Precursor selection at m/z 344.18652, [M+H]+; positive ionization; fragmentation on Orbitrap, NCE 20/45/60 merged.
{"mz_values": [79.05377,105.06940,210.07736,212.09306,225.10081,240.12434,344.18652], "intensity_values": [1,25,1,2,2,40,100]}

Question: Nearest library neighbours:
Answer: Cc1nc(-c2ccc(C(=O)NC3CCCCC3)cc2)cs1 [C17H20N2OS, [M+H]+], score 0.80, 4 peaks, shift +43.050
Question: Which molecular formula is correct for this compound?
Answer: C21H21N5
Question: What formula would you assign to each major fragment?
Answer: 240.12434 C13H14N5+; 105.06940 C8H9+
Question: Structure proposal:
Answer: CCc1ccc(Nc2ncnc3c2cnn3Cc2ccc(C)cc2)cc1
Question: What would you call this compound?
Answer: N-(4-ethylphenyl)-1-(4-methylbenzyl)-1H-pyrazolo[3,4-d]pyrimidin-4-amine
